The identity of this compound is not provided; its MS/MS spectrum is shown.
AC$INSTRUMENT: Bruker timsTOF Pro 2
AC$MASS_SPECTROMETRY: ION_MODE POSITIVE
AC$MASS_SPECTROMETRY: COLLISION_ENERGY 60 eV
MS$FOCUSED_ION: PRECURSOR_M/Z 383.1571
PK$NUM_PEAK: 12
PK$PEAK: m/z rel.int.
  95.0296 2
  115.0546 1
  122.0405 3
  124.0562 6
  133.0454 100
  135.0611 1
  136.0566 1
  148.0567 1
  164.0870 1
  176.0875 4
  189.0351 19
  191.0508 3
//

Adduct [M+H]+ -> M = 383.1571 - 1.0073 = 382.1498 Da
111 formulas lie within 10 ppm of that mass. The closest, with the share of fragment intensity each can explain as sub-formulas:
C15H20F2N8S -0.4 ppm, 100%
C17H23F5N2S -1.0 ppm, 100%
C22H20F2N2O2 +1.4 ppm, 100%
C19H21F3N2O3 -1.6 ppm, 100%
Coverage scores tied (C22H20F2N2O2, C15H20F2N8S); formula set to C22H20F2N2O2 (+1.4 ppm, RDBE 13).
Identify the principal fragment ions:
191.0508 C11H8FO2+, loss of C11H13FN2
189.0351 C11H6FO2+, loss of C11H15FN2
176.0875 C11H11FN+, loss of C11H10FNO2
133.0454 C9H6F+, loss of C13H15FN2O2
124.0562 C7H7FN+, loss of C15H14FNO2
122.0405 C7H5FN+, loss of C15H16FNO2
Annotated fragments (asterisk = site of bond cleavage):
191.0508 *C(=O)c1ccc(-c2ccccc2F)o1
189.0351 *C(=O)c1ccc(-c2ccccc2F)o1
176.0875 *CC1CCN(c2ccc(F)cc2)C1
Result: 5-(2-fluorophenyl)-N-{[1-(4-fluorophenyl)pyrrolidin-3-yl]methyl}furan-2-carboxamide | C22H20F2N2O2 | O=C(NCC1CCN(c2ccc(F)cc2)C1)c1ccc(-c2ccccc2F)o1
